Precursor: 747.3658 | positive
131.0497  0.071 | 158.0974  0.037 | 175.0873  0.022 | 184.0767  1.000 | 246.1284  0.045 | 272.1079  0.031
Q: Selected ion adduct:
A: [2M+H]+
Q: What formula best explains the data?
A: C23H23N3O2
Q: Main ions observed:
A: 272.1079 C19H14NO+; 184.0767 C12H10NO+; 158.0974 C11H12N+; 131.0497 C9H7O+
Q: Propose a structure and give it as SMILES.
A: Cn1c(C(=O)N2CCNC(=O)CC2c2ccccc2)ccc1-c1ccccc1
Q: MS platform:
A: Bruker timsTOF Pro 2
Q: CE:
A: 60 eV
Q: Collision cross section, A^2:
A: 264.5
